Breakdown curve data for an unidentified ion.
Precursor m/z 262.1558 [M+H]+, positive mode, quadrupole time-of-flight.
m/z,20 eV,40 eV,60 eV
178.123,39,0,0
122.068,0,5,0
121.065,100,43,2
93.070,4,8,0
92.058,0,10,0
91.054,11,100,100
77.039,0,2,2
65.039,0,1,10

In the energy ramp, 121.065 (C8H9O+) starts as the base peak and 91.054 (C7H7+) ends as it.
1. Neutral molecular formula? C14H19N3O2
2. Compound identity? [(2-methoxyphenyl)methyl](methyl)[1-(3-methyl-1,2,4-oxadiazol-5-yl)ethyl]amine
3. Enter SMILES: c1(C(C)N(C)Cc2ccccc2OC)nc(C)no1
